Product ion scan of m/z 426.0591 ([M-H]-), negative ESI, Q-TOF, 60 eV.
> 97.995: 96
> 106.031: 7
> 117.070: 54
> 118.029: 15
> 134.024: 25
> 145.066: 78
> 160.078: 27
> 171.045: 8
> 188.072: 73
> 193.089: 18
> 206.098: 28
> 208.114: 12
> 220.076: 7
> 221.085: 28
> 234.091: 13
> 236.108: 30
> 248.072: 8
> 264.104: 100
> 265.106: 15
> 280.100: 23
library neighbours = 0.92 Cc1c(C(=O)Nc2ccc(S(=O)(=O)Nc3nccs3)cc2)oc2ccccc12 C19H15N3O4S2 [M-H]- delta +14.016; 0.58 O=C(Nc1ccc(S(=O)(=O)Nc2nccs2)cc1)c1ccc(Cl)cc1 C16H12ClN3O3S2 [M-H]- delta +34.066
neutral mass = 427.0660
formula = C20H17N3O4S2
fragments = 264.104 C17H14NO2-; 236.108 C16H14NO-; 221.085 C15H11NO-; 206.098 C15H12N-; 188.072 C11H10NO2-; 145.066 C10H9O-; 117.070 C9H9-; 97.995 C3H2N2S-
smiles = Cc1ccc2oc(C(=O)Nc3ccc(S(=O)(=O)Nc4nccs4)cc3)c(C)c2c1
